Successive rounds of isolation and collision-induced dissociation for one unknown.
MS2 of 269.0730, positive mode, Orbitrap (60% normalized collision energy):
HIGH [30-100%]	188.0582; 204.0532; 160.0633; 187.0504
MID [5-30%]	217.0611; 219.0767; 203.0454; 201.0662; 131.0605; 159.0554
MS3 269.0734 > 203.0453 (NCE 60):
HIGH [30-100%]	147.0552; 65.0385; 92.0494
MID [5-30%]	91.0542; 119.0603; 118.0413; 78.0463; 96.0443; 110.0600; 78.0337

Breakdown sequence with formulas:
C12H11F2N2O3+ -(C2H4F2)-> C10H7N2O3+
Q: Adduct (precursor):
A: [M+H]+
Q: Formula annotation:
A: C12H10F2N2O3
Q: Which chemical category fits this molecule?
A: Pyridazines and derivatives
Q: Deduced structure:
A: COc1cc(-c2ccc(=O)[nH]n2)ccc1OC(F)F
Q: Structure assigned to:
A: zardaverine
